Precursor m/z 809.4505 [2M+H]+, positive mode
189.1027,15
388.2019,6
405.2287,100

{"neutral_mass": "404.2212", "formula": "C24H28N4O2", "groups": "amide; urea; benzene ring; indole", "smiles": "CC(NC(=O)c1cc2cc(C(C)(C)C)ccc2[nH]1)c1cccc(N2CCNC2=O)c1", "instrument": "Bruker timsTOF Pro 2", "collision_energy": "20 eV", "ccs": "286.8"}
